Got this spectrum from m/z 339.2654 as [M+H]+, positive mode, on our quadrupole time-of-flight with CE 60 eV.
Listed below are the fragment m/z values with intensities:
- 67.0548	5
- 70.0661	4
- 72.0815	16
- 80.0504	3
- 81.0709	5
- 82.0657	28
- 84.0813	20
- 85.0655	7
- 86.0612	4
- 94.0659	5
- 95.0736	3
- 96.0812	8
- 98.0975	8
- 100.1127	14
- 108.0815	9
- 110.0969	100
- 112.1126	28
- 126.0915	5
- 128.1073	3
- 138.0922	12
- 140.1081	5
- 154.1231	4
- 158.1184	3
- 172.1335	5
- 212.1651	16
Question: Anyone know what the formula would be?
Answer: C19H34N2O3
Question: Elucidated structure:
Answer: O=C(C1CCCN(CCOCC2CCCO2)C1)N1CCCCCC1
